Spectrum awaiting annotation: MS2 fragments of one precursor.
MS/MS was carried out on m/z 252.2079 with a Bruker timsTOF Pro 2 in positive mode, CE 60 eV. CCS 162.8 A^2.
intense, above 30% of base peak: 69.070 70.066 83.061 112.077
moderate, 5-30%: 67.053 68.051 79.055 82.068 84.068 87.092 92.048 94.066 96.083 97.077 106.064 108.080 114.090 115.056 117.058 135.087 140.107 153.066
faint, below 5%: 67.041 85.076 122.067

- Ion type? [M+H]+
- Top-ranked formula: C14H25N3O
- Structure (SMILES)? CC1(C(=O)N2CCN(C3CCNC3)CC2)CCC1
